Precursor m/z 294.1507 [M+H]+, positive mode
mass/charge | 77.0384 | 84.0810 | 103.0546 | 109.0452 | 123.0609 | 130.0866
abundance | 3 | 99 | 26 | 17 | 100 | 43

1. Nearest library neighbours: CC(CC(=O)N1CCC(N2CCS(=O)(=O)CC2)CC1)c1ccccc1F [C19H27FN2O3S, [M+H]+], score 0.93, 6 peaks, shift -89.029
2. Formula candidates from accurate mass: C9H20FN7OS (+0.1 ppm), C13H21F2NO4 (-1.5 ppm), C16H20FNO3 (+2.4 ppm); 19 CHNOPSFCl formulas within 10 ppm
3. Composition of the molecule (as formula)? C16H20FNO3
4. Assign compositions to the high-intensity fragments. 130.0866 C6H12NO2+, 123.0609 C8H8F+, 109.0452 C7H6F+, 103.0546 C8H7+, 84.0810 C5H10N+, 77.0384 C6H5+
5. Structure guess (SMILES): CC(CC(=O)N1CCCCC1C(=O)O)c1ccccc1F
6. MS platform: Bruker timsTOF Pro 2
7. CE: 40 eV
8. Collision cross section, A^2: 164.1
